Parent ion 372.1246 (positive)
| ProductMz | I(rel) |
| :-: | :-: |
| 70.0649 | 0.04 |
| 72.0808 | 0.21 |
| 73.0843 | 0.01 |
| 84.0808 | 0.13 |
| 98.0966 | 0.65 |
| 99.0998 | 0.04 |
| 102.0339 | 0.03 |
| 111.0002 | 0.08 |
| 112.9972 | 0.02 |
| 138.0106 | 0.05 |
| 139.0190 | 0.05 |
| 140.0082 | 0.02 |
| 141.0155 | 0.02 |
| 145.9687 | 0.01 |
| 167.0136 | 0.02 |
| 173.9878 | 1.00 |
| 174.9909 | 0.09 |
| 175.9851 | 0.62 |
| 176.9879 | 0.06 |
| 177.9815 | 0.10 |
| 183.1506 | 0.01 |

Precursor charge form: [M+H]+. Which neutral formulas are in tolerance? C14H26ClNO6S (+1.0 ppm), C21H22FNS2 (-1.2 ppm), C17H23Cl2N3O2 (+1.6 ppm), C13H23F2N3O3S2 (+6.6 ppm); 105 CHNOPSFCl formulas within 10 ppm. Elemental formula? C17H23Cl2N3O2. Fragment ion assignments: 173.9878 C7H6Cl2N+; 138.0106 C7H5ClN+; 111.0002 C6H4Cl+; 98.0966 C6H12N+; 84.0808 C5H10N+; 72.0808 C4H10N+; 70.0649 C4H8N+. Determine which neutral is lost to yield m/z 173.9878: C10H18N2O2. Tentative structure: C1CCCCN1C(=O)CN(CC)CC(=O)Nc1cc(Cl)ccc1Cl. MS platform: Bruker timsTOF Pro 2. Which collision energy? 60 eV. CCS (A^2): 192.9.
